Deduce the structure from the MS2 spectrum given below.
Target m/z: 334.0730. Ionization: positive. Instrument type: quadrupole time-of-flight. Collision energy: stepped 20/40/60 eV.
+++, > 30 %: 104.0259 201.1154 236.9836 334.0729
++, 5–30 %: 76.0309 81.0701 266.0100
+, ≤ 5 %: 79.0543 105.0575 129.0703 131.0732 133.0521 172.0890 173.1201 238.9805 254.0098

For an [M+H]+ ion, the uncharged species has mass 334.0730 - 1.0073 = 333.0657 Da.
formula_candidates=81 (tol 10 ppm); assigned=C14H14F3NO3S; error=+3.2 ppm; rdbe=7
Peak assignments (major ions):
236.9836 C8H4F3O3S+, loss of C6H11N
201.1154 C13H15NO+, loss of CF3O2S
104.0259 C7H4O+, loss of C7H11F3NO2S
81.0701 C6H9+, loss of C8H6F3NO3S
76.0309 C6H4+, loss of C8H11F3NO3S
Candidate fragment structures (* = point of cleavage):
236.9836 *C(=O)c1ccc(S(=O)(=O)C(F)(F)F)cc1
201.1154 *c1ccc(C(=O)N2CCC(=C)CC2)cc1
104.0259 *C(=O)c1ccc(*)cc1
81.0701 *CCC(=C)CC*
What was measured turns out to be C=C1CCN(C(=O)c2ccc(S(=O)(=O)C(F)(F)F)cc2)CC1, i.e. C14H14F3NO3S.
